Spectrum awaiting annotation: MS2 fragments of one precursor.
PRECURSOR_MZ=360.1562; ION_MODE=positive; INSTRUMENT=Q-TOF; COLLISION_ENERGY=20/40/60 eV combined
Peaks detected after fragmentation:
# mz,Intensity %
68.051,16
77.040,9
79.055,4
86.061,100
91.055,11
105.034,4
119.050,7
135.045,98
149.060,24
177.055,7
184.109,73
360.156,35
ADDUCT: [M+H]+
NEUTRAL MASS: 359.1481
PRECURSOR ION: C18H22N3O5+
FRAGMENTS: 184.109 C8H14N3O2+; 177.055 C10H9O3+; 149.060 C9H9O2+; 135.045 C8H7O2+; 91.055 C7H7+; 86.061 C4H8NO+; 77.040 C6H5+; 68.051 C4H6N+
DIAGNOSTIC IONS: 91.055 = benzyl/tropylium; 77.040 = phenyl
FORMULA: C18H21N3O5
RDBE: 10
GROUPS: amide; alcohol; benzene ring; pyrrolidine
SMILES: CCc1noc(C2CC(O)CN2C(=O)CCc2cccc3c2OCO3)n1
NAME: 3-(1,3-dioxaindan-4-yl)-1-[(2R,4S)-2-(3-ethyl-1,2,4-oxadiazol-5-yl)-4-hydroxypyrrolidin-1-yl]propan-1-one
